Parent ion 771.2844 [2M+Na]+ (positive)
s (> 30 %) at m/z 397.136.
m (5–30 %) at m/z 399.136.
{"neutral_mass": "374.1464", "formula": "C20H23FN2O2S", "precursor_ion": "C40H46F2N4NaO4S2+", "instrument": "Bruker timsTOF Pro 2", "collision_energy": "40 eV", "ccs": "271.1"}
